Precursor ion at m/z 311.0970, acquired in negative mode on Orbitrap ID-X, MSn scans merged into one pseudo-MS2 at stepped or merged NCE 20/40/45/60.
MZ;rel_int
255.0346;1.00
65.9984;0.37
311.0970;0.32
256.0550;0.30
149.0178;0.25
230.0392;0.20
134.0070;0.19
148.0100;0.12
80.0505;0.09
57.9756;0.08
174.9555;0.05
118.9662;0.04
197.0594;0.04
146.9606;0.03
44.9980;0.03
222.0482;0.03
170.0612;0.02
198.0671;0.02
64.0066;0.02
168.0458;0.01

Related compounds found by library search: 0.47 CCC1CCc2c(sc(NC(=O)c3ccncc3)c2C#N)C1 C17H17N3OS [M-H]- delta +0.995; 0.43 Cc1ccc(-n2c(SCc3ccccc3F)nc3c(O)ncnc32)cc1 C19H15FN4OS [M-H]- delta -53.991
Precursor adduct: [M-H]-
What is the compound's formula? C16H16N4OS
Tentative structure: CC(=NC1CC1)c1c(C)[nH]n(-c2nc3ccccc3s2)c1=O
Which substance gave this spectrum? (4Z)-2-(1,3-benzothiazol-2-yl)-4-[1-(cyclopropylamino)ethylidene]-5-methyl-2,4-dihydro-3H-pyrazol-3-one
